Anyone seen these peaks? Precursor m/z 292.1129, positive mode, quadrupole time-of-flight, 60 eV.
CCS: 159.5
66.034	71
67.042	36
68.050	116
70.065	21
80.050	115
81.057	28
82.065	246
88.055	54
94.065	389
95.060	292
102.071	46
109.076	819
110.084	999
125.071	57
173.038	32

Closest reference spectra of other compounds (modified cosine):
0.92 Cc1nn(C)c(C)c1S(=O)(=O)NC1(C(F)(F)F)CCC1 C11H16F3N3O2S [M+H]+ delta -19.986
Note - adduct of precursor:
[M+H]+
Candidate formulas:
C11H18FN3O3S (+1.1 ppm), C14H14F5N (+3.4 ppm), C8H16F3N3O5 (+4.9 ppm); 37 CHNOPSFCl formulas within 10 ppm
Assigned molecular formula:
C11H18FN3O3S
Determine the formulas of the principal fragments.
110.084 C6H10N2+, 109.076 C6H9N2+, 95.060 C5H7N2+, 94.065 C6H8N+, 82.065 C5H8N+
Tentative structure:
Cc1nn(C)c(C)c1S(=O)(=O)N1CC(F)CC1CO
